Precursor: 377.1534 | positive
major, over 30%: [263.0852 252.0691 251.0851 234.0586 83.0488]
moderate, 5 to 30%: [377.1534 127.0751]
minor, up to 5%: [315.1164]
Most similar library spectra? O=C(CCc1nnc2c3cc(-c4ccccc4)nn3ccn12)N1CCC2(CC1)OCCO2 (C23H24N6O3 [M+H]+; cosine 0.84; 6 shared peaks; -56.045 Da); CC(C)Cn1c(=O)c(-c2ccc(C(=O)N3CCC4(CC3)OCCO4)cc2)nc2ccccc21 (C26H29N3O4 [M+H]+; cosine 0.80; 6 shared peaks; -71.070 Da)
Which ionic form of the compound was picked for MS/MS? [M+H]+
Neutral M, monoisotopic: 376.1457
Which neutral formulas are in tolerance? C11H26ClFN6O3S (+0.4 ppm), C19H24N2O4S (+1.2 ppm), C14H27F3N2O2S2 (-1.3 ppm), C17H26FO6P (+2.7 ppm), C14H31Cl2N2O3P (+3.2 ppm); 55 CHNOPSFCl formulas within 5 ppm
Determine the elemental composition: C19H24N2O4S
Interpreted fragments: 263.0852 C13H15N2O2S+, 251.0851 C12H15N2O2S+, 234.0586 C12H12NO2S+, 127.0751 C7H11O2+, 83.0488 C5H7O+
Name: 3-{1,4-DIOXA-8-AZASPIRO[4.5]DECANE-8-CARBONYL}-2-METHYL-5-PROPYL-4H,5H-THIENO[3,2-C]PYRIDIN-4-ONE
Write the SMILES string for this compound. CCCn1ccc2sc(C)c(C(=O)N3CCC4(CC3)OCCO4)c2c1=O
MS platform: Orbitrap ID-X
Which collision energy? NCE 30%
